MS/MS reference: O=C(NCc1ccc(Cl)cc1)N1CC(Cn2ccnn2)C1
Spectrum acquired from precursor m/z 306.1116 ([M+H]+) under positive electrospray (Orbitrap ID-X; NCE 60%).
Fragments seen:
41.0385[36] [C3H5+]
56.0493[133] [C3H6N+]
70.0648[59] [C4H8N+]
82.0396[24] [C3H4N3+]
89.0383[32] [C7H5+]
122.0710[45] [C6H8N3+]
125.0150[1000] [C7H6Cl+]
129.0696[21]
140.0259[123] [C7H7ClN+]
165.0770[35] [C7H9N4O+]
